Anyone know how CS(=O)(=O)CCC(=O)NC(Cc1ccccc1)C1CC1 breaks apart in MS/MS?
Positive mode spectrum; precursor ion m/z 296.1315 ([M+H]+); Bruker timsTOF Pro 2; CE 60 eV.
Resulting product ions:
n,m/z,RelativeIntensity,assignment
1,77.0391,23,C6H5+
2,91.0551,999,C7H7+
3,103.0551,80,C8H7+
4,105.0705,103,C8H9+
5,115.0549,176,C9H7+
6,117.0705,128,C9H9+
7,120.0811,58,C8H10N+
8,128.0626,42,C10H8+
9,129.0700,67,C10H9+
10,130.0781,64,C10H10+
CCS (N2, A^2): 167.2
